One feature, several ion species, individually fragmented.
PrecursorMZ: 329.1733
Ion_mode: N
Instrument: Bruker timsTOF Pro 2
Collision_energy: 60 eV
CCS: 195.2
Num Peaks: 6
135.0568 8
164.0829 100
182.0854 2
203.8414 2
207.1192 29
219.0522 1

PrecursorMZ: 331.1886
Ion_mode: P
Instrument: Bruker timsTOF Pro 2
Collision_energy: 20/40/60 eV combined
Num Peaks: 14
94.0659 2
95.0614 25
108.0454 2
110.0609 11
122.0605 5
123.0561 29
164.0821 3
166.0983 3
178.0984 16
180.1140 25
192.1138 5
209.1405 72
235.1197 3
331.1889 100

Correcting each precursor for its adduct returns 330.1806 from 329.1733 as [M-H]-, 330.1813 from 331.1886 as [M+H]+.
{"formula": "C16H22N6O2", "fragments": "from the [M-H]- precursor, 164.0829 C8H10N3O-, 135.0568 C7H7N2O-", "smiles": "CN(C)c1nc(O)cc(C2CCN(C(=O)Cc3ccnn3C)C2)n1"}
